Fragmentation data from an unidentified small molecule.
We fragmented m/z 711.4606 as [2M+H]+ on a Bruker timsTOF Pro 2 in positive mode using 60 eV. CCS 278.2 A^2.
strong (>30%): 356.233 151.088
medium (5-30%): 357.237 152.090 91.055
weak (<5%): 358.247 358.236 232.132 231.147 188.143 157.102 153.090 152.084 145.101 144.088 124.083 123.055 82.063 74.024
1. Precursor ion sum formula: C42H59N6O4+
2. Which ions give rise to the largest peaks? 356.233 C21H30N3O2+; 151.088 C8H11N2O+; 91.055 C7H7+
3. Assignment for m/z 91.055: C7H7+
4. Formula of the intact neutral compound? C21H29N3O2
5. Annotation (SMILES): CCn1nc(C)c(C(=O)N2CCC(CO)(Cc3ccccc3)CC2)c1C
